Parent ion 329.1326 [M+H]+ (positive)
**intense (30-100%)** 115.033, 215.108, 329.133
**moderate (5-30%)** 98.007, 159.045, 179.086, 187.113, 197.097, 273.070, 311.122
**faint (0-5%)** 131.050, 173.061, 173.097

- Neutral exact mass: 328.1245
- Which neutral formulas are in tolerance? C18H20N2O2S (+2.4 ppm), C15H18F6O (-2.6 ppm), C16H25O3PS (-2.7 ppm), C23H20S (-9.9 ppm); 61 CHNOPSFCl formulas within 10 ppm
- Molecular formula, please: C18H20N2O2S
- Give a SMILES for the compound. CC1(C)CC2(CC2C(=O)NCc2nccs2)c2ccccc2O1
- Which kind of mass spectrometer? Bruker timsTOF Pro 2
- Collision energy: 20 eV
- Collision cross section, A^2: 169.4
